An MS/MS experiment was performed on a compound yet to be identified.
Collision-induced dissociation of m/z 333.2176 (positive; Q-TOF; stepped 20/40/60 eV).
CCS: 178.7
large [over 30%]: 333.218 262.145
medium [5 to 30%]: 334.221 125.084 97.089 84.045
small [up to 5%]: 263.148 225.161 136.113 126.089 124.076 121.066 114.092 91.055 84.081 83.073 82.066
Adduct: [M+H]+
Neutral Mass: 332.2100
Precursor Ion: C19H29N2O3+
Fragments: 262.145 C15H20NO3+, 125.084 C7H11NO+, 97.089 C6H11N+, 84.081 C5H10N+, 84.045 C4H6NO+, 82.066 C5H8N+
Neutral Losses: C4H9N (pyrrolidine) to 262.145
Formula: C19H28N2O3
Rdbe: 7
Groups: amide; methoxy; tertiary amine; benzene ring; pyrrolidine
Smiles: COC1CC(CN2CCCC2)N(C(=O)COc2cccc(C)c2)C1
